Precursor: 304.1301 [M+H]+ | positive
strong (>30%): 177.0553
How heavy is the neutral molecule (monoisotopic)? 303.1219. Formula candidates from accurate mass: C15H23ClFNS (+1.5 ppm), C15H17N3O4 (+3.0 ppm), C10H23FNO6P (-6.2 ppm); 36 CHNOPSFCl formulas within 10 ppm. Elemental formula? C15H17N3O4. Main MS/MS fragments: 177.0553 C10H9O3+. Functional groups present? amide; benzene ring. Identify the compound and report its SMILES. CN(Cc1noc(C)n1)C(=O)c1ccc2c(c1)OCCCO2. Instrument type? Bruker timsTOF Pro 2. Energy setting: 20 eV. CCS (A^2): 171.4.
